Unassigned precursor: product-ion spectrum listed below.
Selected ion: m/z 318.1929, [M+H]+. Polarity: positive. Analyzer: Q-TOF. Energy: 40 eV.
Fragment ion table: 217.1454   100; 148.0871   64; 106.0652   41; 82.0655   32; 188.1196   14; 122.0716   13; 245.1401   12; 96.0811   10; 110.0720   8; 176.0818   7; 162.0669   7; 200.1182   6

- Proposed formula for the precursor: C16H24N5O2+
- Assigned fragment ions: 217.1454 C12H17N4+, 188.1196 C11H14N3+, 148.0871 C8H10N3+, 106.0652 C7H8N+, 82.0655 C5H8N+
- What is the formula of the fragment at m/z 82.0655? C5H8N+
- Formula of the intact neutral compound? C16H23N5O2
- Double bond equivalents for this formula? 8
- functional_groups: amide, tertiary amine, pyrrolidine, pyrazole
- Enter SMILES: C1(C(=O)N(C)C)CCCN1Cc1cc(-c2cnn(C)c2C)no1
